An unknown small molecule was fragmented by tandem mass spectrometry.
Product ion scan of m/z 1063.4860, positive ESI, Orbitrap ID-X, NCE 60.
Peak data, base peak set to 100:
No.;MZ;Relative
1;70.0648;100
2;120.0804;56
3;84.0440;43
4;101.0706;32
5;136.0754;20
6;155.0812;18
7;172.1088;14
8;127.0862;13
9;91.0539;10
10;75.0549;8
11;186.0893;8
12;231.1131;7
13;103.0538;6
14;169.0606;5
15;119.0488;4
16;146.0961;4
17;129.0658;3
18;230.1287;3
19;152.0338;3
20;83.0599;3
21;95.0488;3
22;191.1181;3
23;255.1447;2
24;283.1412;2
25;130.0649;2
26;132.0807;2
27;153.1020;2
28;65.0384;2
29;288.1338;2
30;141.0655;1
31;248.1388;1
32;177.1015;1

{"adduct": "[M+H]+", "formula": "C54H66N10O13", "groups": "carboxylic acid; amide; phenol; alcohol; primary amine; benzene ring; pyrrolidine", "smiles": "CC(NC(=O)C(Cc1ccccc1)NC(=O)C(CCC(N)=O)NC(=O)CNC(=O)C1CCCN1C(=O)C(Cc1ccccc1)NC(=O)C(N)Cc1ccc(O)cc1)C(=O)NC(Cc1ccccc1)C(=O)NC(CO)C(=O)O", "name": "chemerin C-terminal peptide"}
